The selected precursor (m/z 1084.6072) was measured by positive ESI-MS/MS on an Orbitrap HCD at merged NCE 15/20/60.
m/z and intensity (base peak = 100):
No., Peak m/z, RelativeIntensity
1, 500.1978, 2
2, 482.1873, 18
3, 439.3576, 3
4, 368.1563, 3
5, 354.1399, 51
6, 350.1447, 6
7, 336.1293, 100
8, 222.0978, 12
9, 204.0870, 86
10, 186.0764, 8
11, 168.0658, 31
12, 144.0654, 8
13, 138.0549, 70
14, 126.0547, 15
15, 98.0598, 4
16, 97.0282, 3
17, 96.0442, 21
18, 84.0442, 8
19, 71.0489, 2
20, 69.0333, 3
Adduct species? [M+H]+
Candidate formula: C55H89NO20
What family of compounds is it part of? Lipids and lipid-like molecules > Prenol lipids > Terpene glycosides
Structure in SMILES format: CC(=O)NC1C(OC2CCC3(C)C(CCC4(C)C3CC=C3C5CC(C)(C)CCC5(C(=O)OC5OCC(O)C(O)C5O)CCC34C)C2(C)C)OC(COC2OC(C)C(O)C(OC3OC(C)C(O)C(O)C3O)C2O)C(O)C1O
